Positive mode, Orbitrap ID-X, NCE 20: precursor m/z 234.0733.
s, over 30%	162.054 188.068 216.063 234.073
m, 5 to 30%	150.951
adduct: [M+Na]+
formula: C10H13NO4
precursor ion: C10H13NNaO4+
smiles: Cc1ccn(CC(C)(O)C(=O)O)c(=O)c1
